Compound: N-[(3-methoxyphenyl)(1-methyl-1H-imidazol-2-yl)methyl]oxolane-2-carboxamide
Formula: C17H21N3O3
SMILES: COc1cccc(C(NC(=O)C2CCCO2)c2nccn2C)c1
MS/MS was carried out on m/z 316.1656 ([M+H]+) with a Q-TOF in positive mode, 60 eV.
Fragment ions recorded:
114.011:3,
116.049:2,
117.057:3,
132.068:5,
133.067:2,
141.022:15,
143.061:5,
156.068:5,
157.077:100,
158.084:69,
171.056:5,
185.071:14,
186.079:61,
201.103:5
CCS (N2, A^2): 174.4
